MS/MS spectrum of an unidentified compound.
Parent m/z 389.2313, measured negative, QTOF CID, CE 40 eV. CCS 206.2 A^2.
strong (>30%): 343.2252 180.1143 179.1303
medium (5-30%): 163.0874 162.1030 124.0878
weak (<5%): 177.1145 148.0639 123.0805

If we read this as [M+HCOO]-, the neutral should be 389.2313 - 44.9982 = 344.2331 Da.
18 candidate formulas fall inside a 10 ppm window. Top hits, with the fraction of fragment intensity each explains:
C15H29FN6O2 -1.5 ppm, 100%
C18H28N6O +1.9 ppm, 100%
C16H33N4O2P -3.0 ppm, 100%
C15H32N6OS -7.9 ppm, 100%
C18H33FN2OS +9.7 ppm, 100%
Tie-break: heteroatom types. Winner C18H28N6O (+1.9 ppm, RDBE 8); runner-up C15H29FN6O2 needs more element kinds.
Major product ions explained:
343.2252 C18H27N6O-, loss of formic acid from the adduct (CH2O2)
180.1143 C9H14N3O-, loss of C10H15N3O2
179.1303 C9H15N4-, loss of C10H14N2O3
163.0874 C9H11N2O-, loss of C10H18N4O2
162.1030 C9H12N3-, loss of C10H17N3O3
Best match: Cc1nn(C)c(C)c1CCC(=O)NC1CCc2nnc(C(C)C)n2C1 [C18H28N6O]
